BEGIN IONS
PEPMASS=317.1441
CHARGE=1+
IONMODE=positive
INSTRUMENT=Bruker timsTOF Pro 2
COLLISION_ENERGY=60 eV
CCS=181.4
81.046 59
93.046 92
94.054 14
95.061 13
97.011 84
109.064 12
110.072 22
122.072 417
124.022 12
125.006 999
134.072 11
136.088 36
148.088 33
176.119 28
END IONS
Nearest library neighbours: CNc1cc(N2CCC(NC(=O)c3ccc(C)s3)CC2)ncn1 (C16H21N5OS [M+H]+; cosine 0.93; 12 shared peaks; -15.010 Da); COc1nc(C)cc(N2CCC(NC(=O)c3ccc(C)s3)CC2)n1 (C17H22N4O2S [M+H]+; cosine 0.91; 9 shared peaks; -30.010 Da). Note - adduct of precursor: [M+H]+. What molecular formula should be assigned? C16H20N4OS. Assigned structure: Cc1nccc(N2CCC(NC(=O)c3ccc(C)s3)CC2)n1.
